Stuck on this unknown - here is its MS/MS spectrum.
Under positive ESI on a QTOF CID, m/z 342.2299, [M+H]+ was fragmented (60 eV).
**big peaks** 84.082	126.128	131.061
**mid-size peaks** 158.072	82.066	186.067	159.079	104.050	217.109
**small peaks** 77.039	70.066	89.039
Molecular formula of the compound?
C19H27N5O
What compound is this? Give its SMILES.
CC(C)N1CCC(N(C)C(=O)Cc2ccc(-n3cnnc3)cc2)CC1
